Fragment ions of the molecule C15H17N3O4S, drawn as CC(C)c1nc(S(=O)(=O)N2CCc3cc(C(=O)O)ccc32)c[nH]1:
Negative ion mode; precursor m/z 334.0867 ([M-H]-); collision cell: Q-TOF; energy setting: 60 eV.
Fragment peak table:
109.0408:100 108.0695:82[C6H8N2-] 124.0640:35 65.0144:19[C3HN2-] 116.0507:9[C8H6N-] 109.0775:9[C6H9N2-] 117.0592:5[C8H7N-]
Ion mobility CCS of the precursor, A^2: 174.9
